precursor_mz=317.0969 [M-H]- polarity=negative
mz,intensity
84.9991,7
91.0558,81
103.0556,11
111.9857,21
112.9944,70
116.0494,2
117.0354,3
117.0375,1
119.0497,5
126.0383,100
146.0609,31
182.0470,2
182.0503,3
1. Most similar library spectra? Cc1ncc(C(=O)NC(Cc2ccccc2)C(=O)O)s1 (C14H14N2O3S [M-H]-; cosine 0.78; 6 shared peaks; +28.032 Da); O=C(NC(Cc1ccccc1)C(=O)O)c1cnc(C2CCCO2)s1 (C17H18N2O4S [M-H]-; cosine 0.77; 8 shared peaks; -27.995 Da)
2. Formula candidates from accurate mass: C16H18N2O3S (+1.1 ppm), C13H22ClF3OS (+3.1 ppm), C15H21Cl2FN2 (-7.6 ppm), C12H14N8OS (+9.6 ppm); 63 CHNOPSFCl formulas within 10 ppm
3. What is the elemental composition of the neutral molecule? C16H18N2O3S
4. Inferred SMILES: CCCc1ncc(C(=O)NC(Cc2ccccc2)C(=O)O)s1
5. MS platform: Bruker timsTOF Pro 2
6. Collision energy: 40 eV
7. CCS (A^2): 180.4
